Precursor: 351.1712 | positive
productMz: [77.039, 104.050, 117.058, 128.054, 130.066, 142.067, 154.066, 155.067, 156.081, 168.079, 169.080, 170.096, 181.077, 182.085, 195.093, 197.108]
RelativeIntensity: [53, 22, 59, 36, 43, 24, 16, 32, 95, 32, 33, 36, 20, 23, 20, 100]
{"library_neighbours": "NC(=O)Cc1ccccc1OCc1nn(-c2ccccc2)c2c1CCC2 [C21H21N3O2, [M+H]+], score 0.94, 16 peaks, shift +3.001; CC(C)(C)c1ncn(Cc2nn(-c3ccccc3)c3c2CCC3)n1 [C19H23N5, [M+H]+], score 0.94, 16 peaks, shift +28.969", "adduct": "[M+H]+", "candidate_formulas": "C9H25F2N6O4P (-1.1 ppm), C21H22N2O3 (+2.5 ppm), C16H28F2N2S2 (-6.5 ppm), C11H23ClF4N6 (+8.7 ppm), C18H24ClFN4 (-9.8 ppm); 55 CHNOPSFCl formulas within 10 ppm", "formula": "C21H22N2O3", "smiles": "OCCOc1ccccc1OCc1nn(-c2ccccc2)c2c1CCC2", "instrument": "Bruker timsTOF Pro 2", "collision_energy": "60 eV", "ccs": "181.3"}
